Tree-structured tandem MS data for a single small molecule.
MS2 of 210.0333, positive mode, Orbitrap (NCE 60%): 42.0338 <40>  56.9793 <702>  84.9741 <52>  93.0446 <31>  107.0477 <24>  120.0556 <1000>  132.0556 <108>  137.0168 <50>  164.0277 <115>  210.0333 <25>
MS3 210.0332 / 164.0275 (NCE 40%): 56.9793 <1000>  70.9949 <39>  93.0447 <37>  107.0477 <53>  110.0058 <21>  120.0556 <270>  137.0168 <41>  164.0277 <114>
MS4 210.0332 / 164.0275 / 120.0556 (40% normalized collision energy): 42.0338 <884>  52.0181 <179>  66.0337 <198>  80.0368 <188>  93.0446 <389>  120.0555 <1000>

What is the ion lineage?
C8H8N3O2S+, minus CH2O2 gives C7H6N3S+, minus CS gives C6H6N3+
Q: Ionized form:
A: [M+H]+
Q: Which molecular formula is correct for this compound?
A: C8H7N3O2S
Q: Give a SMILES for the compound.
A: Cn1cc(-c2nc(C(=O)O)cs2)cn1
